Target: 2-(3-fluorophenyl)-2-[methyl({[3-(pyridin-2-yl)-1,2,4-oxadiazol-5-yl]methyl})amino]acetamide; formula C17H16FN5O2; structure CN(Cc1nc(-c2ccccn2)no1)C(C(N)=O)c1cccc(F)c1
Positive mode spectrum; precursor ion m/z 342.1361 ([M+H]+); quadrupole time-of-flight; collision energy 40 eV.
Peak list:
[226.0783, 3], [195.0933, 12] C10H12FN2O+, [178.0667, 3] C10H9FNO+, [152.0512, 40] C8H7FNO+, [150.0718, 4] C9H9FN+, [138.0717, 100] C8H9FN+, [124.0560, 91] C7H7FN+, [97.0453, 4] C6H6F+
Collision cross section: 174.3
